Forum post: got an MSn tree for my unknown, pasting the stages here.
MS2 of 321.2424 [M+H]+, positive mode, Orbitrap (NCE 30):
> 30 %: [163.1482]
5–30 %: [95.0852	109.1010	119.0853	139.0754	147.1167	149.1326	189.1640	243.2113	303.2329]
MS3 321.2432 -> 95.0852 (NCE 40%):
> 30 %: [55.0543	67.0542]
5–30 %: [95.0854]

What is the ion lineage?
C20H33O3+ -(C13H22O3)-> C7H11+
1. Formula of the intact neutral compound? C20H32O3
2. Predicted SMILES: CC1=CCC2C(C)(C)CCCC2(C)C12CCC(C)(CC(=O)O)O2
3. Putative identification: Grindelic acid
4. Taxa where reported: Grindelia hirsutula, Grindelia squarrosa, Grindelia nana, Grindelia camporum, among others
